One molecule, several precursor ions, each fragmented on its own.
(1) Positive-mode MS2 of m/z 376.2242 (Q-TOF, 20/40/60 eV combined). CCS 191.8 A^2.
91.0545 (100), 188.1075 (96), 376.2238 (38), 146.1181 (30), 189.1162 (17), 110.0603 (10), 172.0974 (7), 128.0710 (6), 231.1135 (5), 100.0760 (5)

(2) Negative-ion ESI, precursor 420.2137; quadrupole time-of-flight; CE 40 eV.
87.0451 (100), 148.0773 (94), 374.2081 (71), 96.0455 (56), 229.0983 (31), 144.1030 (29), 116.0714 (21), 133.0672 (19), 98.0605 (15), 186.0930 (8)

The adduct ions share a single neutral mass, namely 375.2169 from 376.2242 as [M+H]+, 375.2155 from 420.2137 as [M+HCOO]-.
{"formula": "C20H29N3O4", "fragments": "from the [M+HCOO]- precursor, 374.2081 C20H28N3O4-, 229.0983 C13H13N2O2-, 148.0773 C9H10NO-, 96.0455 C5H6NO-, 87.0451 C4H7O2-", "smiles": "CCOCC1CN(C(=O)NC2CC(=O)N(Cc3ccccc3)C2C)CCO1"}
